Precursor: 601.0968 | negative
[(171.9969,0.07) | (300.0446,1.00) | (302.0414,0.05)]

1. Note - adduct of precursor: [2M-H]-
2. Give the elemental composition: C13H13ClFNO4
3. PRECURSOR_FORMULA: C26H25Cl2F2N2O8-
4. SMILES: O=C(c1ccc(Cl)cc1F)N1CCC(O)(C(=O)O)CC1
5. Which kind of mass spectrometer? Bruker timsTOF Pro 2
6. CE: stepped 20/40/60 eV
7. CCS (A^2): 235.9
